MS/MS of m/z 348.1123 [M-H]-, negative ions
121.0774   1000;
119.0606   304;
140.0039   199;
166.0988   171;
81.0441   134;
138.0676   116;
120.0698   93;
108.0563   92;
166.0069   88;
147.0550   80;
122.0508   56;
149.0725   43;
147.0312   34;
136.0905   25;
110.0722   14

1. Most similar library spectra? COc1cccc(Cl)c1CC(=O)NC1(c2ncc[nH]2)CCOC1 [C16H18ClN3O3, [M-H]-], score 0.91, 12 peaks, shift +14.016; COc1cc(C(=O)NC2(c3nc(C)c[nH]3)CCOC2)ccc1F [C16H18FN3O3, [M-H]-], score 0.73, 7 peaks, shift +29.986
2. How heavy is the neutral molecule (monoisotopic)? 349.1193
3. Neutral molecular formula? C17H20ClN3O3
4. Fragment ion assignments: 166.0988 C8H12N3O-, 166.0069 C8H5ClNO-, 138.0676 C6H8N3O-, 121.0774 C7H9N2-, 120.0698 C7H8N2-, 119.0606 C7H7N2-, 108.0563 C5H6N3-, 81.0441 C4H5N2-
5. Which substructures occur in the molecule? amide, methoxy, benzene ring, imidazole, aryl chloride
6. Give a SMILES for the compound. COc1cccc(Cl)c1CC(=O)NC1(c2nc(C)c[nH]2)CCOC1
7. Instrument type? Bruker timsTOF Pro 2
8. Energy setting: 60 eV
9. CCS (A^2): 188.8
